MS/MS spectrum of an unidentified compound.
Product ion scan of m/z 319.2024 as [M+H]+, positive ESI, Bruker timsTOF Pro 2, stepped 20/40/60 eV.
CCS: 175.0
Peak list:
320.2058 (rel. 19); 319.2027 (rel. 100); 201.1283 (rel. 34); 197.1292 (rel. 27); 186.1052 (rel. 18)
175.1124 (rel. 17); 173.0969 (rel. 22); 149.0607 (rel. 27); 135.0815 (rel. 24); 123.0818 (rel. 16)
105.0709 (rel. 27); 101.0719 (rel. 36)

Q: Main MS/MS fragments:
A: 201.1283 C14H17O+; 197.1292 C10H17N2O2+; 186.1052 C13H14O+; 175.1124 C12H15O+; 173.0969 C12H13O+; 135.0815 C9H11O+; 105.0709 C8H9+; 101.0719 C4H9N2O+
Q: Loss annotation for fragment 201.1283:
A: C4H10N2O2
Q: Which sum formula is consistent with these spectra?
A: C18H26N2O3
Q: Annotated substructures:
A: methoxy; urea; benzene ring
Q: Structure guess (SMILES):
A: COc1ccc(C)cc1C1(CNC(=O)N2CCC2)CCOCC1
